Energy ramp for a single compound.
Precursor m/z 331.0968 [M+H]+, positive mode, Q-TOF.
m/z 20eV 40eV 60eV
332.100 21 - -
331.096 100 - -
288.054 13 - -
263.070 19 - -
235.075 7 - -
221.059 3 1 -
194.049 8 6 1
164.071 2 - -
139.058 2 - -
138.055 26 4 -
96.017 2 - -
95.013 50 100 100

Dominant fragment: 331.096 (C16H16ClN4O2+) at low energy, 95.013 (C5H3O2+) at high energy.
Fragments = 288.054 C14H11ClN3O2+; 263.070 C12H12ClN4O+; 138.055 C7H8NO2+; 95.013 C5H3O2+
Formula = C16H15ClN4O2
Smiles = Cc1c(Cl)cnc(N2CCN(C(=O)c3ccco3)CC2)c1C#N
